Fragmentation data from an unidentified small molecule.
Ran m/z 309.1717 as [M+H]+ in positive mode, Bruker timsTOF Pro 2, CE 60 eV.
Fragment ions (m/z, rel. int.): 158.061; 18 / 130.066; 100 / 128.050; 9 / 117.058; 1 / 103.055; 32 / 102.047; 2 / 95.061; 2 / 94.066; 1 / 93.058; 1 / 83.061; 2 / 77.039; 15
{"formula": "C18H20N4O", "smiles": "c12ccn(C)c1cccc2C(=O)N1CCCC1c1ccnn1C", "name": "1-methyl-4-[2-(1-methyl-1H-pyrazol-5-yl)pyrrolidine-1-carbonyl]-1H-indole"}
